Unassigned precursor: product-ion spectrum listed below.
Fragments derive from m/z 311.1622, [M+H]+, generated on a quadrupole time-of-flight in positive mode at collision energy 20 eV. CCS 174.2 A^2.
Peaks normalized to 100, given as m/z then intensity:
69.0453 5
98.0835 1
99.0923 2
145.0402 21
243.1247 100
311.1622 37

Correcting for [M+H]+, the parent compound comes out at 311.1622 - 1.0073 = 310.1549 Da.
Mass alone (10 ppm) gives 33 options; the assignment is C16H18N6O, error +2.3 ppm, RDBE 11.
Annotated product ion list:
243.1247 C13H15N4O+, loss of C3H4N2
145.0402 C8H5N2O+, loss of C8H14N4
69.0453 C3H5N2+, loss of C13H14N4O
Fragment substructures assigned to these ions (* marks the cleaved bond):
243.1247 *C1CN(C(=O)c2ccc3[nH]ncc3c2)CCN1C
145.0402 *C(=O)c1ccc2[nH]ncc2c1
69.0453 *c1ncc[nH]1
We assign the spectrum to 5-[3-(1H-imidazol-2-yl)-4-methylpiperazine-1-carbonyl]-1H-indazole, formula C16H18N6O, SMILES CN1CCN(C(=O)c2ccc3[nH]ncc3c2)CC1c1ncc[nH]1.
